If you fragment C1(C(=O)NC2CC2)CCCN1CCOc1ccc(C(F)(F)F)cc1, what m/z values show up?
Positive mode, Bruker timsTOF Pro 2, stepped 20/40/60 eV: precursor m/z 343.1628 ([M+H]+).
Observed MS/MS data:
S > 30 %: 258.111, 343.164
M 5–30 %: 96.081, 97.089
W ≤ 5 %: 82.065, 141.052, 145.027, 189.053
